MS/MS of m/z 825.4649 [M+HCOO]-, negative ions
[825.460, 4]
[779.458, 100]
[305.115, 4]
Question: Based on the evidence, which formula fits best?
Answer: C42H68O13
Question: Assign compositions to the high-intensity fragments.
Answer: 779.458 C42H67O13-
Question: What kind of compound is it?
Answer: Prenol lipids
Question: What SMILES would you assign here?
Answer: CC1OC(OC2CCC3(C)C(CCC4(C)C3C=CC3=C5CC(C)(C)CCC5(CO)C(O)CC34C)C2(C)CO)C(O)C(OC2OC(CO)C(O)C(O)C2O)C1O
Question: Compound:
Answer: saikosaponin B
Question: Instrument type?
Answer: Orbitrap ID-X
Question: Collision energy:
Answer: NCE 15
